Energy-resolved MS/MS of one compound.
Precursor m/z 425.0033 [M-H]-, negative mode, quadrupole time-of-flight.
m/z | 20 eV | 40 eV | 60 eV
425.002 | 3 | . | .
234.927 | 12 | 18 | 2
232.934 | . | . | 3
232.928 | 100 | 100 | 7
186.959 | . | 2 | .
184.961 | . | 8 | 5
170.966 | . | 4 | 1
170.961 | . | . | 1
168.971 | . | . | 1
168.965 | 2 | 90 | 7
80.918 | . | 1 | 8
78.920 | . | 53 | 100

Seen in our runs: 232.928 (C7H6BrO2S-) tops the low-energy scan, 78.920 (Br-) tops the high-energy scan.
Fragments	232.928 C7H6BrO2S-, 168.965 C7H6Br-, 78.920 Br-
Formula	C14H15BrN6O3S
Smiles	Cc1nc(Cn2nnc(NS(=O)(=O)c3ccc(Br)c(C)c3)c2C)no1
